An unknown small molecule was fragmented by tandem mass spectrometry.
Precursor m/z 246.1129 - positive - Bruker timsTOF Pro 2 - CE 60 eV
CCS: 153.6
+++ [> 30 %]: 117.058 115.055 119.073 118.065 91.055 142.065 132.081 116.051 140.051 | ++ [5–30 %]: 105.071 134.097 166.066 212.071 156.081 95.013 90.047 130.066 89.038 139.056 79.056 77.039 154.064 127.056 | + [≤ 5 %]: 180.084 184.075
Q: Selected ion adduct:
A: [M+H]+
Q: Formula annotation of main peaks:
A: 142.065 C10H8N+; 132.081 C9H10N+; 119.073 C8H9N+; 118.065 C8H8N+; 117.058 C8H7N+; 116.051 C8H6N+; 115.055 C9H7+; 91.055 C7H7+
Q: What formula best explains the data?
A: C14H15NO3
Q: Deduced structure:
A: Cc1ccc2c(c1)N(C(=O)C1(C(=O)O)CC1)CC2
